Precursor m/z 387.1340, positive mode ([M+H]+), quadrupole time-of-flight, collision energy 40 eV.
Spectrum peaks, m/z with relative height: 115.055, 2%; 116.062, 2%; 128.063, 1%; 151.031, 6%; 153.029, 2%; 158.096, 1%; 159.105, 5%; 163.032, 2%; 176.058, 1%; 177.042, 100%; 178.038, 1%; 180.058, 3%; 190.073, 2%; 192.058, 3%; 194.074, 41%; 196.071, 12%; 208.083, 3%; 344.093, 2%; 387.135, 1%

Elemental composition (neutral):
C18H19ClN6O2
Output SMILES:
CN1CCC(NC(=O)c2nn(C)c3c(=O)[nH]cnc23)C1c1ccc(Cl)cc1
